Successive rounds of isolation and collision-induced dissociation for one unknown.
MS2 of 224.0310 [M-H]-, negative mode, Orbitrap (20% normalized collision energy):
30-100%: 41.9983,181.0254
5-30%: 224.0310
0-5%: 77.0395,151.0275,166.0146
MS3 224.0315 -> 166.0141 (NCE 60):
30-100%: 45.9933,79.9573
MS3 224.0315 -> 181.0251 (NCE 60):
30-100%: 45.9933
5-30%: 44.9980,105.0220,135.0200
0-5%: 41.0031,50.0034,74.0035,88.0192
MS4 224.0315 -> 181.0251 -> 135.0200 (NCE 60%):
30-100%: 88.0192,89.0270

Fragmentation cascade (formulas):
C8H6N3O5- -(CH2N2O)-> C7H4NO4-
C8H6N3O5- -(CHNO)-> C7H5N2O4- -(CH2O2)-> C6H3N2O2-
1. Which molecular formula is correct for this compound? C8H7N3O5
2. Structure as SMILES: c1c([N+](=O)[O-])cc(C(N)=O)c(C)c1[N+](=O)[O-]
3. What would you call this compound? dinitolmide
